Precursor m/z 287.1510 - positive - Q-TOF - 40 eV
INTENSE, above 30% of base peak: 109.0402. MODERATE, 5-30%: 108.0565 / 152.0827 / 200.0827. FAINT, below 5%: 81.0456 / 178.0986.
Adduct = [M+H]+
Candidate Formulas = C15H18N4O2 (+2.6 ppm), C13H23N2O3P (-3.2 ppm), C14H23ClN2O2 (-3.8 ppm), C14H22O6 (+7.3 ppm); 22 CHNOPSFCl formulas within 10 ppm
Formula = C15H18N4O2
Fragments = 178.0986 C9H12N3O+, 152.0827 C7H10N3O+, 109.0402 C5H5N2O+, 108.0565 C5H6N3+, 81.0456 C4H5N2+
Smiles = Cn1cnc(C(=O)N2CCN(c3ccccc3O)CC2)c1
